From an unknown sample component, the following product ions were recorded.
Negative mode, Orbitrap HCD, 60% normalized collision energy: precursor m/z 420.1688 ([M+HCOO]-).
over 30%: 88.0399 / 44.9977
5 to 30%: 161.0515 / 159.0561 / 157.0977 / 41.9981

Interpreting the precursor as [M+HCOO]- gives M = 420.1688 - 44.9982, i.e. 375.1706 Da.
Formula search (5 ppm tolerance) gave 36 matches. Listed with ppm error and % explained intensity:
C18H22FN5O3 -0.2 ppm, 100%
C16H24F3N5S +0.4 ppm, 100%
C15H23F2N5O4 -3.2 ppm, 100%
C16H24F3N5S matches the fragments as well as C18H22FN5O3; still, the formula is C18H22FN5O3 (-0.2 ppm, RDBE 10).
Proposed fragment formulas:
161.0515 C9H6FN2-, loss of C10H17N3O5
159.0561 C9H7N2O-, loss of C10H16FN3O4
157.0977 C7H13N2O2-, loss of C12H10FN3O3
88.0399 C3H6NO2-, loss of C16H17FN4O3
41.9981 CNO-, loss of C18H23FN4O4; cyanate
Candidate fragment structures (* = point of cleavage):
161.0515 *c1ccc(-n2ccnc2)c(F)c1
157.0977 *N1CCN(C(=O)COC)CC1
88.0399 *N(*)C(=O)COC
Structure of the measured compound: N-{[3-fluoro-4-(1H-imidazol-1-yl)phenyl]methyl}-4-(2-methoxyacetyl)piperazine-1-carboxamide, C18H22FN5O3, COCC(=O)N1CCN(C(=O)NCc2ccc(-n3ccnc3)c(F)c2)CC1.
